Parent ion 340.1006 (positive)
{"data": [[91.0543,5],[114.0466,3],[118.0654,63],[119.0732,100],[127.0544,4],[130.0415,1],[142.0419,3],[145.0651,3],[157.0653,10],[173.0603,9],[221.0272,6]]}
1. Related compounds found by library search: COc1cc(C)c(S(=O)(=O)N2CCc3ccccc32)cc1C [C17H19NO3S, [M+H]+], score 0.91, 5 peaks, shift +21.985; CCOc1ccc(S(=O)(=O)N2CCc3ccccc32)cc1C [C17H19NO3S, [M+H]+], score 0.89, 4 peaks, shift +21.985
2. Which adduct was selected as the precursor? [M+H]+
3. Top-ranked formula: C19H17NO3S
4. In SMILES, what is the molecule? C1Cc2ccccc2N1S(=O)(=O)c1ccc(OC)c2ccccc12
5. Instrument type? Bruker timsTOF Pro 2
6. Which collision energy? 20/40/60 eV combined
7. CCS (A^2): 169.8
